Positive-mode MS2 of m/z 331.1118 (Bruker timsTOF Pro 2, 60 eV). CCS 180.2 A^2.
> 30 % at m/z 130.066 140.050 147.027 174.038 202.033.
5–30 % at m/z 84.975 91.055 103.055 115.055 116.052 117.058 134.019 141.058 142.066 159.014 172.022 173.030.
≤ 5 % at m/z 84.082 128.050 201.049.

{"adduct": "[M+H]+", "fragments": "202.033 C11H8NOS+; 174.038 C10H8NS+; 173.030 C10H7NS+", "formula": "C17H18N2O3S", "rdbe": "10", "smiles": "Cc1ccccc1-c1nc(C(=O)NC2(C(=O)O)CCCC2)cs1", "name": "1-[2-(2-methylphenyl)-1,3-thiazole-4-amido]cyclopentane-1-carboxylic acid"}
